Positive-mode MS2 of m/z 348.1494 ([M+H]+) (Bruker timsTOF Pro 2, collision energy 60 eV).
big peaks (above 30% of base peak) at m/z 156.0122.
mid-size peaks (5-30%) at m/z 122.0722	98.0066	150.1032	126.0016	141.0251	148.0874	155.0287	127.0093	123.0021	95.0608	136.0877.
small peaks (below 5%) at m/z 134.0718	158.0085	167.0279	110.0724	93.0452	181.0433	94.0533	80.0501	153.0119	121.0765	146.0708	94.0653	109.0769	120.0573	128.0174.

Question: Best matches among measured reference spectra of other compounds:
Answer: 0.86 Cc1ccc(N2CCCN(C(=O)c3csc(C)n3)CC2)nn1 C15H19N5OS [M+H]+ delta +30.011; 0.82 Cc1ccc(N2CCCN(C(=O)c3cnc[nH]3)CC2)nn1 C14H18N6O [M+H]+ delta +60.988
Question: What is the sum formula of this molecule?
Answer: C16H21N5O2S
Question: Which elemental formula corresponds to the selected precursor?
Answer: C16H22N5O2S+
Question: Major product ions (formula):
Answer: 156.0122 C6H6NO2S+, 155.0287 C6H7N2OS+, 150.1032 C8H12N3+, 148.0874 C8H10N3+, 126.0016 C5H4NOS+, 123.0021 C5H3N2S+, 122.0722 C6H8N3+, 98.0066 C4H4NS+
Question: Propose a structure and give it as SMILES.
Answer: COCc1nc(C(=O)N2CCCN(c3ccc(C)nn3)CC2)cs1
